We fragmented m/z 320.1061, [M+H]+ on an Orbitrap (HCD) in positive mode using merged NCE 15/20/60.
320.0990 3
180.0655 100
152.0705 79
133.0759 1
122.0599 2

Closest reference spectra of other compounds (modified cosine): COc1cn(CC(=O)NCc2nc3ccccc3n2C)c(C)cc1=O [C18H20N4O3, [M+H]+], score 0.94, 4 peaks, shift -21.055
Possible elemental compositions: C15H17N3O3S (-0.7 ppm), C9H16F3N3O6 (-0.9 ppm), C13H19FNO5P (+1.1 ppm), C12H21ClF3NOS (+1.2 ppm), C15H15ClFN5 (-3.7 ppm); 30 CHNOPSFCl formulas within 5 ppm
Which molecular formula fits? C15H17N3O3S
Putative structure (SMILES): COc1cn(CC(=O)Nc2nc3c(s2)CCC3)c(C)cc1=O
